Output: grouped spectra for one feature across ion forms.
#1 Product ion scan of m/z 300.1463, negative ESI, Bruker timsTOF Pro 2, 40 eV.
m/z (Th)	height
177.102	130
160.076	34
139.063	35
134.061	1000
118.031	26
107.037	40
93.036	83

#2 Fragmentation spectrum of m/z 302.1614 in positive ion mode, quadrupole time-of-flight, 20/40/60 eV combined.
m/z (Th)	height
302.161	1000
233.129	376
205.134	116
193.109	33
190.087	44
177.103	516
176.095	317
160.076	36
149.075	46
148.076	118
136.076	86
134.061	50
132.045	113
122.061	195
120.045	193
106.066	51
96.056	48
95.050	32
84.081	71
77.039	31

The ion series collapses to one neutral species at 301.1536 from 300.1463 as [M-H]-; 301.1541 from 302.1614 as [M+H]+.
{"formula": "C15H19N5O2", "fragments": "from the [M+H]+ precursor, 233.129 C13H17N2O2+; 177.103 C10H13N2O+; 148.076 C9H10NO+; 122.061 C7H8NO+; 120.045 C7H6NO+", "smiles": "CC(C(=O)N1CCN(c2ccccc2O)CC1)n1cncn1"}
